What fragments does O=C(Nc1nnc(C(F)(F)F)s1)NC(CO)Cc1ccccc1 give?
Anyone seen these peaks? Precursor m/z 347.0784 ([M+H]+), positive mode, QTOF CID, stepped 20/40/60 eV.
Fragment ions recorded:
68.996: I = 0.02
91.011: I = 0.07
91.055: I = 0.06
111.017: I = 0.05
117.070: I = 0.06
149.994: I = 0.06
152.107: I = 0.11
170.000: I = 1.00
171.996: I = 0.06
195.981: I = 0.03
